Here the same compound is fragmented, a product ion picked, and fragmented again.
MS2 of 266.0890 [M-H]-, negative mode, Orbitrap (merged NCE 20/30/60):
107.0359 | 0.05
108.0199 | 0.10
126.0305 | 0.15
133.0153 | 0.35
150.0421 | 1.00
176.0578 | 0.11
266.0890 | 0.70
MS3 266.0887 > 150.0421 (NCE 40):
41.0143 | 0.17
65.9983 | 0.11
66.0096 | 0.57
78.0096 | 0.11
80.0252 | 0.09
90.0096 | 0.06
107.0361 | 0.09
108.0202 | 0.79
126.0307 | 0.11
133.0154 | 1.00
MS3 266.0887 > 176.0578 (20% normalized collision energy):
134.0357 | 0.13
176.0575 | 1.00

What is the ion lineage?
C10H12N5O4- -(C5H8O3)-> C5H4N5O-
C10H12N5O4- -(C3H6O3)-> C7H6N5O-
Formula	C10H13N5O4
Smiles	Nc1nc(=O)c2ncn(C3CC(O)C(CO)O3)c2[nH]1
Name	Deoxyguanosine
